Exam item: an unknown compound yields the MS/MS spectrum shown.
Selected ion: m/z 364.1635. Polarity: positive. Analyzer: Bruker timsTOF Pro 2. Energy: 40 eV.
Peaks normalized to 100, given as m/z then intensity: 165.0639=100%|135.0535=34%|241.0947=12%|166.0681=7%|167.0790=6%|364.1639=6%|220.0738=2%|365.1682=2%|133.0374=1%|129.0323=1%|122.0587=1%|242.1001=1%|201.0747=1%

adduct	[M+Na]+
formula	C19H23N3O3
smiles	COC1CC(C(N)=O)N(Cc2ccccc2OCc2ccccn2)C1
